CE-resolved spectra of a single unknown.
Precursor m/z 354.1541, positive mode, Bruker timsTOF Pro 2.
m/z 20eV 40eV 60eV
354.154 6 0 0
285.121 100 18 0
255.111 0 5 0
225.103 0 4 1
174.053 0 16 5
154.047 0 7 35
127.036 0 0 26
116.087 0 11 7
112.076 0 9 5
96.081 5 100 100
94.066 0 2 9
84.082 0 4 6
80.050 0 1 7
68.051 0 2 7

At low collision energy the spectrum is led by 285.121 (C14H16F3N2O+); at high energy, 96.081 (C6H10N+) takes over.
{"adduct": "[M+H]+", "fragments": "285.121 C14H16F3N2O+; 174.053 C8H7F3N+; 96.081 C6H10N+", "formula": "C16H18F3N5O", "smiles": "O=C(CN1CCCC(n2ccnn2)C1)Nc1ccccc1C(F)(F)F"}
